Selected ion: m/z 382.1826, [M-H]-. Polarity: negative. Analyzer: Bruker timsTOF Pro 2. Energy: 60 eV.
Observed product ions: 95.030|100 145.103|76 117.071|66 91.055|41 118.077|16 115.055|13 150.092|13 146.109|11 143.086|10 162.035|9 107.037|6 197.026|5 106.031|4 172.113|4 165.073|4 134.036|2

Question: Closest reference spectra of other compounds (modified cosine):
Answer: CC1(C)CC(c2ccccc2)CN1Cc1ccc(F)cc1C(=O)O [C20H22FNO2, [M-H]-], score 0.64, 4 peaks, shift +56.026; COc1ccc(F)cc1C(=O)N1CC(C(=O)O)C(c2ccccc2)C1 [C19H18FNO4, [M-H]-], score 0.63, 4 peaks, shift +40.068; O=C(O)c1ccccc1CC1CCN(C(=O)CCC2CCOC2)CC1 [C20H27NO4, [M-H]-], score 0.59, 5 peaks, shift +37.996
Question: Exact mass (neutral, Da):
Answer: 383.1897
Question: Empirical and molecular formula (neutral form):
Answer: C23H26FNO3
Question: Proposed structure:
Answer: C(c1ccccc1C(=O)O)C1CCN(C(=O)C(C)(C)c2ccc(F)cc2)CC1
